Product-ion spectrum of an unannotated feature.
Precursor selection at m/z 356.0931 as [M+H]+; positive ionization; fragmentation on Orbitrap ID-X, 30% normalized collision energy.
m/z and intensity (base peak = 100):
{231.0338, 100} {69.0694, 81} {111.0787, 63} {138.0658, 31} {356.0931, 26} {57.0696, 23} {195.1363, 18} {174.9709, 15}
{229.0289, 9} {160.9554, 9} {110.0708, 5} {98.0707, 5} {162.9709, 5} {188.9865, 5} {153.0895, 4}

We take [M+H]+, so the intact neutral weighs 356.0931 - 1.0073 = 355.0858 Da.
Taking C16H19Cl2N3O2 from the 54 candidates at 5 ppm (+1.1 ppm error, RDBE 8).
Working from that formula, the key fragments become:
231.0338 C11H13Cl2O+, loss of C5H7N3O
195.1363 C10H17N3O+, loss of C6H3Cl2O
174.9709 C7H5Cl2O+, loss of C9H15N3O
138.0658 C6H8N3O+, loss of C10H12Cl2O
111.0787 C5H9N3+, loss of C11H11Cl2O2
69.0694 C5H9+, loss of C11H11Cl2N3O2
57.0696 C4H9+, loss of C12H11Cl2N3O2; butyl cation
Candidate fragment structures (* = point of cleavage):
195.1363 *C(C(=O)C(C)(C)C)n1nc(C)nc1C
174.9709 *C(*)Oc1ccc(Cl)cc1Cl
138.0658 *C(=O)C(*)n1nc(C)nc1C
111.0787 *C(*)n1nc(C)nc1C
The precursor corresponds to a C16H19Cl2N3O2 species with structure Cc1nc(C)n(C(Oc2ccc(Cl)cc2Cl)C(=O)C(C)(C)C)n1.
